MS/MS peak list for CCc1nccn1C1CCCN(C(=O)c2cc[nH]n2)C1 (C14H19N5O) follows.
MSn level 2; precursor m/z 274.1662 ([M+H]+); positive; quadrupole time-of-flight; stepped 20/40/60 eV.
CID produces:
84.0821	37 = C5H10N+
95.0252	81 = C4H3N2O+
124.0516	11 = C5H6N3O+
178.0987	100 = C9H12N3O+
274.1673	43 = C14H20N5O+
Ion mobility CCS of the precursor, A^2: 163.0
